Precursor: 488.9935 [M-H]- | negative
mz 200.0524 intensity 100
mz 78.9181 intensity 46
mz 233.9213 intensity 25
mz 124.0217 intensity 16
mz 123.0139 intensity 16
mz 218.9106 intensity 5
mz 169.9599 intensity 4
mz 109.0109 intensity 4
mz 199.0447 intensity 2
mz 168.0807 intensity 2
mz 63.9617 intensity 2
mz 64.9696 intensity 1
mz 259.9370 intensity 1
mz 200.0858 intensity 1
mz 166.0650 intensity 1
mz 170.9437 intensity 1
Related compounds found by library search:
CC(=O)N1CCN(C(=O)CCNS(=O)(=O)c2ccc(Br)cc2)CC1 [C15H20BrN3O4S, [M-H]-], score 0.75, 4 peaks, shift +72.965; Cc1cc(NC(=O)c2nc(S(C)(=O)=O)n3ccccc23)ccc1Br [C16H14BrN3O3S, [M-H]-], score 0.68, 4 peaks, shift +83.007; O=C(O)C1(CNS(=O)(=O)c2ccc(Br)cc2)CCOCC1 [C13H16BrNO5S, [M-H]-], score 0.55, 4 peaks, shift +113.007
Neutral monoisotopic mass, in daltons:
490.0020
Formula:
C21H19BrN2O3S2
Which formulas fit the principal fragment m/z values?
233.9213 C6H5BrNO2S-; 200.0524 C12H10NS-; 124.0217 C6H6NS-; 123.0139 C6H5NS-; 78.9181 Br-
IHD?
13
Candidate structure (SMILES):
CC(NS(=O)(=O)c1ccc(Br)cc1)C(=O)Nc1ccccc1Sc1ccccc1
Identify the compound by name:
2-{[(4-bromophenyl)sulfonyl]amino}-N-[2-(phenylsulfanyl)phenyl]propanamide
MS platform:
Orbitrap ID-X
CE:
60% (normalized)
